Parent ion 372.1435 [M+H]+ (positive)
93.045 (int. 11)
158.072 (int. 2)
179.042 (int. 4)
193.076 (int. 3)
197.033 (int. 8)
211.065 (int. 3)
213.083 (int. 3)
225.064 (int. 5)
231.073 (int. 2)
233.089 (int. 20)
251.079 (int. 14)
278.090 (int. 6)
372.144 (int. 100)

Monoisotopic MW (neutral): 371.1358
Which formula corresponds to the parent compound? C19H16F3N5
What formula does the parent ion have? C19H17F3N5+
Peak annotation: 251.079 C13H10F3N2+; 233.089 C13H11F2N2+; 197.033 C9H4F3N2+
Functional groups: aniline nitrogen, nitrile, benzene ring, pyridine, piperidine, trifluoromethyl
Give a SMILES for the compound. N#Cc1cc(N2CCC(c3nnc4ccccn34)CC2)ccc1C(F)(F)F
Which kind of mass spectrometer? Bruker timsTOF Pro 2
Collision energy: 20/40/60 eV combined
Collision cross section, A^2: 190.2
